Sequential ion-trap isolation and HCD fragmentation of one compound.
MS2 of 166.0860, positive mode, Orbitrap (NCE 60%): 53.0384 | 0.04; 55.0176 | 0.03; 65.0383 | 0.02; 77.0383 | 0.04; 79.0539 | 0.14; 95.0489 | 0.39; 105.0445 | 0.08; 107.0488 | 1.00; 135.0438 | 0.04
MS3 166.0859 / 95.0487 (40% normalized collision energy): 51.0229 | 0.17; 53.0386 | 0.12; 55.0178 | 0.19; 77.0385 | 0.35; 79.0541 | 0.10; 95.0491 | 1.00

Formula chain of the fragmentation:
C9H12NO2+, minus C3H5NO gives C6H7O+
Adduct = [M+H]+
Formula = C9H11NO2
Smiles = CNCc1ccc(C(=O)O)cc1
Name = 4-[(methylamino)methyl]benzoic acid
